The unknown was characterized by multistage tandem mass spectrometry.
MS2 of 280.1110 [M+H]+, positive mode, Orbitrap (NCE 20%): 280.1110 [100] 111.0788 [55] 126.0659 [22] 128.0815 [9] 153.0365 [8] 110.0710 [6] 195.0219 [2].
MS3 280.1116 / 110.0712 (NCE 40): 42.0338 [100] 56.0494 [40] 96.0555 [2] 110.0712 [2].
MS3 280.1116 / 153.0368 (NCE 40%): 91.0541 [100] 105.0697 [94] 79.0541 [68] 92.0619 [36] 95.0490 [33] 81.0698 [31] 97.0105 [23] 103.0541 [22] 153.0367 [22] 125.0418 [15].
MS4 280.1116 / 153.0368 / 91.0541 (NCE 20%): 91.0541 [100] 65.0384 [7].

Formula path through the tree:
C13H18N3O2S+, minus C8H10O2S gives C5H8N3+
C13H18N3O2S+, minus C5H9N3O gives C8H9OS+, minus CH2OS gives C7H7+
1. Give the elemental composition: C13H17N3O2S
2. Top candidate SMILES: Cc1ccc(S(=O)(=O)Cc2nnc(C)n2C)cc1C
3. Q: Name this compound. 3-[(3,4-dimethylbenzenesulfonyl)methyl]-4,5-dimethyl-4H-1,2,4-triazole
